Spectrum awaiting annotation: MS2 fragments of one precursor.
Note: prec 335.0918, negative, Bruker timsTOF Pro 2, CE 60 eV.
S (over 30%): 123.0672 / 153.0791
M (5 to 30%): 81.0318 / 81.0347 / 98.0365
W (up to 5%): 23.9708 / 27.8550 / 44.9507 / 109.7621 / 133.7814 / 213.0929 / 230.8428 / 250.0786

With [M-H]- as the ion type, we get M = 335.0918 + 1.0073 = 336.0991.
formula_candidates=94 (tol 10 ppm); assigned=C15H17ClN4O3; error=+0.5 ppm; rdbe=9
Fragment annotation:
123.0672 C5H7N4-, loss of C10H9ClO3
98.0365 C3H4N3O-, loss of C12H12ClNO2
81.0347 C5H5O-, loss of C10H11ClN4O2
Match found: C15H17ClN4O3 / COc1ccc(Cl)cc1CC(=O)NC1CCOC1c1ncn[nH]1
